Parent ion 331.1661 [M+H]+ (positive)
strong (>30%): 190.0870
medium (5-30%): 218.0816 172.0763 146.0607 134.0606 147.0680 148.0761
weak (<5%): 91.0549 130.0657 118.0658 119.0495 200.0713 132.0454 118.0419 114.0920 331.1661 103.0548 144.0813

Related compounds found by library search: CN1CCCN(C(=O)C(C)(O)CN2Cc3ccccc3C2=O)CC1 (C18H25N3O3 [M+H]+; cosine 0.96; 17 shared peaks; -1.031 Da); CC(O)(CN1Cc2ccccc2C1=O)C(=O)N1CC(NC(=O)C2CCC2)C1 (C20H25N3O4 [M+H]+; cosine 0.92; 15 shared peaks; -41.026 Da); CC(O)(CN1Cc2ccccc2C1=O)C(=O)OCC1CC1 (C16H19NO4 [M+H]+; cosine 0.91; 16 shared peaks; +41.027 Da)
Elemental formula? C18H22N2O4
Please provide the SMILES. CC(O)(CN1Cc2ccccc2C1=O)C(=O)N1CC(O)(C2CC2)C1
Assigned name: 2-[3-(3-cyclopropyl-3-hydroxyazetidin-1-yl)-2-hydroxy-2-methyl-3-oxopropyl]-2,3-dihydro-1H-isoindol-1-one
Instrument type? Bruker timsTOF Pro 2
CE: stepped 20/40/60 eV
CCS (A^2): 178.3
